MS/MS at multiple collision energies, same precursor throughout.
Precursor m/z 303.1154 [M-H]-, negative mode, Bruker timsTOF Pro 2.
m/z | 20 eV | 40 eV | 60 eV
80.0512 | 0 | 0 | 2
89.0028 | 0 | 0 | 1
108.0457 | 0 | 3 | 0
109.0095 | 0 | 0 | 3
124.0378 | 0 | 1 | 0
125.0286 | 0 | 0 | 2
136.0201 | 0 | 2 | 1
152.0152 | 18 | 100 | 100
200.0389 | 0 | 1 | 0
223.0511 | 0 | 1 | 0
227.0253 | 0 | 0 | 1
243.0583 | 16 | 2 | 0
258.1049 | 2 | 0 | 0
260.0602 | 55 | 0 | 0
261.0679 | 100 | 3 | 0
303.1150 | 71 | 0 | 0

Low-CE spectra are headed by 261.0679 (C13H10FN2O3-); high-CE spectra are headed by 152.0152 (C7H3FNO2-).
Product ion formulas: 261.0679 C13H10FN2O3-, 260.0602 C13H9FN2O3-, 243.0583 C13H8FN2O2-, 152.0152 C7H3FNO2-
Formula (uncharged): C16H17FN2O3
Q: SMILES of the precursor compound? CC(C)Oc1cc(F)ccc1NC(=O)c1ccn(C)c(=O)c1
